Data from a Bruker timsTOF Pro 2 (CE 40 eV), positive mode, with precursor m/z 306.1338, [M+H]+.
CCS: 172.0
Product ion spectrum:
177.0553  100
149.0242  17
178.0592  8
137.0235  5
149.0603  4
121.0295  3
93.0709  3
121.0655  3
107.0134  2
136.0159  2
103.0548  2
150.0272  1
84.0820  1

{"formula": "C16H19NO5", "name": "1-(3,4-dihydro-2H-1,5-benzodioxepine-7-carbonyl)-3-methylpyrrolidine-3-carboxylic acid", "smiles": "CC1(C(=O)O)CCN(C(=O)c2ccc3c(c2)OCCCO3)C1"}
